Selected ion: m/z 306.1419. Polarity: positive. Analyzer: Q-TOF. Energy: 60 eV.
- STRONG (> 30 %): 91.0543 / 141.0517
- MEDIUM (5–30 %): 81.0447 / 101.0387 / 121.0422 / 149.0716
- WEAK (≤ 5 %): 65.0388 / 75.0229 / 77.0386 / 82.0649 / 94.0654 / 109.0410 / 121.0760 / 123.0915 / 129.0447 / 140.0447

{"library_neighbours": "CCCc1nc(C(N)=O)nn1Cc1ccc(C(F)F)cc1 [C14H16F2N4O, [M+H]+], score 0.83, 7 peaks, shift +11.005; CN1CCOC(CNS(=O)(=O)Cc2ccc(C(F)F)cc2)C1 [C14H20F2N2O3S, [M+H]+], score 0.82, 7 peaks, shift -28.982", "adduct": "[M+H]+", "formula": "C16H17F2N3O", "fragments": "149.0716 C8H9N2O+, 141.0517 C8H7F2+, 123.0915 C7H11N2+, 101.0387 C8H5+, 91.0543 C7H7+, 81.0447 C4H5N2+", "smiles": "O=C(NCc1ccc(C(F)F)cc1)c1cnn2c1CCCC2"}
